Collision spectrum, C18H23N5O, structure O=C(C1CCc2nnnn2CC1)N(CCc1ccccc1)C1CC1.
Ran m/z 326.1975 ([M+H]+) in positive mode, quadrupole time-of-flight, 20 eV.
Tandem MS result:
- s (30-100%): 256.170 [C17H22NO+]	298.192	326.198 [C18H24N5O+]
- m (5-30%): 105.070 [C8H9+]	112.076 [C6H10NO+]	152.107 [C9H14NO+]	162.128 [C11H16N+]
- w (0-5%): 109.076	283.181
